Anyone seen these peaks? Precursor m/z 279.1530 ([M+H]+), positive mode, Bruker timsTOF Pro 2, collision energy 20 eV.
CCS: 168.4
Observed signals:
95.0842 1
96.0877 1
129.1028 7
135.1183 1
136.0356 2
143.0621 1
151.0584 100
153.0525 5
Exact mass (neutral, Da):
278.1453
Determine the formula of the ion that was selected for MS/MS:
C15H23N2OS+
Write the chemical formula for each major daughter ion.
151.0584 C9H11S+, 129.1028 C6H13N2O+
What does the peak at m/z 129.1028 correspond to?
C6H13N2O+
Loss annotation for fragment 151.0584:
C6H12N2O
What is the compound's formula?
C15H22N2OS
Note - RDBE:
6
What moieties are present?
urea, thioether, benzene ring
Putative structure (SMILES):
CSc1ccc(C(C)NC(=O)NC2CCCC2)cc1
Record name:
3-cyclopentyl-1-{1-[4-(methylsulfanyl)phenyl]ethyl}urea
